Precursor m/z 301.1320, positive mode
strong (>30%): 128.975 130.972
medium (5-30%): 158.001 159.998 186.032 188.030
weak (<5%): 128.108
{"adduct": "[M+H]+", "formula": "C14H21ClN2O3", "fragments": "186.032 C8H9ClNO2+, 158.001 C6H5ClNO2+, 128.975 C5H2ClO2+", "smiles": "CC1CN(CCCNC(=O)c2ccc(Cl)o2)CC(C)O1", "instrument": "Bruker timsTOF Pro 2", "collision_energy": "40 eV", "ccs": "169.6"}
